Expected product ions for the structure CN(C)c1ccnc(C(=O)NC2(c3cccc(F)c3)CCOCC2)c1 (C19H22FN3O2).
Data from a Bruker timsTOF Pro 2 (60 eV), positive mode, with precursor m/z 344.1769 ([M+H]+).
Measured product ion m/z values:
strong (>30%): 121.076 [C7H9N2+] 109.045 [C7H6F+]
medium (5-30%): 146.053 [C10H7F+] 106.053 [C6H6N2+] 149.077 [C10H10F+] 121.045 [C8H6F+] 94.065 103.055 [C8H7+]
CCS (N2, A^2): 186.4
